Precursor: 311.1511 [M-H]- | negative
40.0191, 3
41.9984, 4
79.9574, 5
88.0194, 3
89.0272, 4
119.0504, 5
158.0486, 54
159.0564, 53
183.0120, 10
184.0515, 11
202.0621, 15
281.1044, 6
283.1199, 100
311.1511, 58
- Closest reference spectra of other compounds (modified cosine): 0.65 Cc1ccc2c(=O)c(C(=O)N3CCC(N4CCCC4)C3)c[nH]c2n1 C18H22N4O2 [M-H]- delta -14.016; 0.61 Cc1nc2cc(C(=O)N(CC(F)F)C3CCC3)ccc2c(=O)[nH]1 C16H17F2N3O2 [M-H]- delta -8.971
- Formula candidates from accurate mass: C13H25FO7 (-0.2 ppm), C17H20N4O2 (-0.8 ppm), C8H22FN8O2P (-1.2 ppm), C14H24ClF3N2 (+1.2 ppm), C11H26Cl2N6 (-3.9 ppm); 17 CHNOPSFCl formulas within 5 ppm
- what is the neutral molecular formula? C17H20N4O2
- Inferred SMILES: O=C(NC1CCNC12CCC2)c1ccc2c(=O)[nH]c(C)nc2c1
- Instrument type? Orbitrap ID-X, MSn scans merged into one pseudo-MS2
- Collision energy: merged NCE 20/40/45/60
